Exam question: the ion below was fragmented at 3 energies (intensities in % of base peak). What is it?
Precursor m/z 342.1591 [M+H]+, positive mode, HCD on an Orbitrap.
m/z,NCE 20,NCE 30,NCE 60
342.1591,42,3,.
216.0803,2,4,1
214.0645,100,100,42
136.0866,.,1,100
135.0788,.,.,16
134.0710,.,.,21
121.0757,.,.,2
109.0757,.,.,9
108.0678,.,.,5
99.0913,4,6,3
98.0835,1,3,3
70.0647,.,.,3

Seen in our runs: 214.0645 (C8H12N3O2S+) tops the low-energy scan, 136.0866 (C7H10N3+) tops the high-energy scan.
1. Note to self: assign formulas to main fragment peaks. 214.0645 C8H12N3O2S+, 136.0866 C7H10N3+, 135.0788 C7H9N3+, 134.0710 C7H8N3+
2. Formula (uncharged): C14H23N5O3S
3. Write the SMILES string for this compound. CN1CCN(C(=O)C2c3cnn(C)c3CCN2S(C)(=O)=O)CC1
